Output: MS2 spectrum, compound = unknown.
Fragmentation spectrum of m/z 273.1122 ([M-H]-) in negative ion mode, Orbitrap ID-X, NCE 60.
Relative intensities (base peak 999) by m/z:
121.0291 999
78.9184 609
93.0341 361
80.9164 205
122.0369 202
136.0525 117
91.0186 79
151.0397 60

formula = C16H18O4
class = Stilbenes
np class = Shikimates and Phenylpropanoids > Stilbenoids > Monomeric stilbenes
smiles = COc1cc(O)cc(CCc2ccc(OC)c(O)c2)c1
name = Gigantol
reported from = Dendrobium nobile, Cannabis sativa, among others
